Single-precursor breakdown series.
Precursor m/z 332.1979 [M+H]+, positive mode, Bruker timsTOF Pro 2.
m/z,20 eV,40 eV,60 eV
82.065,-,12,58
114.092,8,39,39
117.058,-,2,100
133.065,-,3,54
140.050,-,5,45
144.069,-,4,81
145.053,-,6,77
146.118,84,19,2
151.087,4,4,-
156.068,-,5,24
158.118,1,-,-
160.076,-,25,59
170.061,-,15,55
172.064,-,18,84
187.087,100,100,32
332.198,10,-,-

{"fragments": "187.087 C11H11N2O+; 172.064 C10H8N2O+; 170.061 C11H8NO+; 156.068 C10H8N2+; 146.118 C7H16NO2+; 144.069 C9H8N2+; 140.050 C10H6N+; 114.092 C6H12NO+", "formula": "C18H25N3O3", "name": "4-{[(2S,4S)-4-methoxy-2-(methoxymethyl)pyrrolidin-1-yl]methyl}-3-(4-methoxyphenyl)-1H-pyrazole", "smiles": "COCC1CC(OC)CN1Cc1c[nH]nc1-c1ccc(OC)cc1"}
